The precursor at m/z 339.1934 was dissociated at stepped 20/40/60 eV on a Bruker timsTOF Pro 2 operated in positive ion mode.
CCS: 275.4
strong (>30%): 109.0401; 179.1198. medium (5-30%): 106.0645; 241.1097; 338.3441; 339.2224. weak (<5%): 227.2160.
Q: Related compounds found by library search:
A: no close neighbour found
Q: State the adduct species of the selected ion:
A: [M+H]+
Q: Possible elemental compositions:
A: C15H31O6P (+0.9 ppm), C18H22N6O (+1.8 ppm), C17H35ClS2 (-2.2 ppm), C16H32FO2PS (+4.9 ppm); 36 CHNOPSFCl formulas within 10 ppm
Q: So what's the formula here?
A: C18H22N6O
Q: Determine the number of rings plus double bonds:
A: 11
Q: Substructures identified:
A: amide, benzene ring, pyrazole
Q: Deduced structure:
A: CCC(CC)n1ncc(C(=O)Nc2cccc(-c3cn[nH]n3)c2)c1C
